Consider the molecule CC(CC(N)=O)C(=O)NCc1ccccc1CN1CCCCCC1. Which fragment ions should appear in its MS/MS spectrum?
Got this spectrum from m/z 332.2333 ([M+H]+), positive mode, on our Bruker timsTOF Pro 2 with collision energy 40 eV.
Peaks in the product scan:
STRONG: 120.0813 [C8H10N+], 146.0608 [C9H8NO+], 216.1031 [C13H14NO2+] | MEDIUM: 93.0703 [C7H9+], 105.0705 [C8H9+], 113.0713 [C5H9N2O+], 114.0556 [C5H8NO2+], 118.0655 [C8H8N+], 188.1078 [C12H14NO+], 202.1597 [C14H20N+]
